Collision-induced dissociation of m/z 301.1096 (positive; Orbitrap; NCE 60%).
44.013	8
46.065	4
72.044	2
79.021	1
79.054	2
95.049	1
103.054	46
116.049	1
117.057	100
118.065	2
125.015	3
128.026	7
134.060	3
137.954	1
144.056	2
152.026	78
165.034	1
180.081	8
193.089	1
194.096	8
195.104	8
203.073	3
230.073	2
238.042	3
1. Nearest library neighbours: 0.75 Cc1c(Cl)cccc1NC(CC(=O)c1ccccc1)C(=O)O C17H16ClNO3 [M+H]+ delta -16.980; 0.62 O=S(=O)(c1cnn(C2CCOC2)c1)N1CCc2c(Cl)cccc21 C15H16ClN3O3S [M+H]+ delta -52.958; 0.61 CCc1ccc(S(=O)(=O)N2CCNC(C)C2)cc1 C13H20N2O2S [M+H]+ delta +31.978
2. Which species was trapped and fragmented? [M+H]+
3. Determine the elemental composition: C17H17ClN2O
4. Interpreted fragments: 152.026 C8H7ClN+; 117.057 C8H7N+; 103.054 C8H7+
5. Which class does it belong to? Benzoxazines
6. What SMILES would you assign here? CCN=C1Nc2ccc(Cl)cc2C(C)(c2ccccc2)O1
